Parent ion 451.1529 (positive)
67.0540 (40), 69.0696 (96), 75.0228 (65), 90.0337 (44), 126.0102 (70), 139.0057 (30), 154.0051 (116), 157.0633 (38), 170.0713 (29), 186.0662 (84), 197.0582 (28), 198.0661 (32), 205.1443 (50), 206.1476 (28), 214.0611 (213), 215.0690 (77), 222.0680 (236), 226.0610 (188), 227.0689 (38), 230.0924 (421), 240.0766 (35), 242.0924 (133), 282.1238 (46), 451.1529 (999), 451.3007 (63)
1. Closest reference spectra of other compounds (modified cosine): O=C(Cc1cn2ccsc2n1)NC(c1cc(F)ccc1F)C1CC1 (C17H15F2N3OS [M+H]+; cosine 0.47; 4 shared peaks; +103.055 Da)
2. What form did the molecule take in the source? [M+H]+
3. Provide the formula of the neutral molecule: C24H23ClN4O3
4. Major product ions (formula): 242.0924 C13H12N3O2+, 230.0924 C12H12N3O2+, 226.0610 C12H8N3O2+, 222.0680 C12H13ClNO+, 214.0611 C11H8N3O2+
5. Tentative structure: COc1cc2ncc(C#N)c(N3CCC(C(=O)Nc4cccc(Cl)c4)CC3)c2cc1OC
6. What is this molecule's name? N-(3-CHLOROPHENYL)-1-(3-CYANO-6,7-DIMETHOXYQUINOLIN-4-YL)PIPERIDINE-4-CARBOXAMIDE
7. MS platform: Orbitrap ID-X, MSn scans merged into one pseudo-MS2
8. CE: stepped or merged NCE 20/40/60
